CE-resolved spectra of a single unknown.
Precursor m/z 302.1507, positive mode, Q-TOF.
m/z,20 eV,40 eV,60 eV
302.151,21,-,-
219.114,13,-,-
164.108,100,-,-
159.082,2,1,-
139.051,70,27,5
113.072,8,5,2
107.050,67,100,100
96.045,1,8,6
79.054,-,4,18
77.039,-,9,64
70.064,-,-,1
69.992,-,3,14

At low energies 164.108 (C10H14NO+) dominates the spectrum; 107.050 (C7H7O+) does so at high energies.
Q: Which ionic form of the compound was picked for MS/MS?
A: [M+H]+
Q: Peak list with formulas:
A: 164.108 C10H14NO+; 139.051 C6H7N2O2+; 107.050 C7H7O+; 79.054 C6H7+; 77.039 C6H5+
Q: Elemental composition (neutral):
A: C16H19N3O3
Q: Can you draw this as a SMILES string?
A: Cc1nc(NC(=O)N(Cc2cccc(O)c2)C2CC2)oc1C
Q: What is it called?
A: 1-cyclopropyl-3-(4,5-dimethyl-1,3-oxazol-2-yl)-1-[(3-hydroxyphenyl)methyl]urea
